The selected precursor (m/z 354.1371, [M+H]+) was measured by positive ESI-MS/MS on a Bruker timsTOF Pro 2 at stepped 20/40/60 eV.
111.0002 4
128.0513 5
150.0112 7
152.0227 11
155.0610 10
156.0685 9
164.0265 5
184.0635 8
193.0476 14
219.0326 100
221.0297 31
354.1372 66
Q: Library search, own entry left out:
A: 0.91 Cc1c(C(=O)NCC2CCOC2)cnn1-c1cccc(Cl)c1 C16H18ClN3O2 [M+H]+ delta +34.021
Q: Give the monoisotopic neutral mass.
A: 353.1295
Q: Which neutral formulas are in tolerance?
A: C17H23NO5S (+0.4 ppm), C20H20ClN3O (+0.9 ppm), C15H20ClF4N3 (+4.6 ppm), C13H22F2N3O4P (-5.0 ppm), C14H22ClF2N3O3 (-5.5 ppm); 70 CHNOPSFCl formulas within 10 ppm
Q: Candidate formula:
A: C20H20ClN3O
Q: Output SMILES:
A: Cc1cc(C)c(NC(=O)c2cnn(-c3ccccc3Cl)c2C)c(C)c1
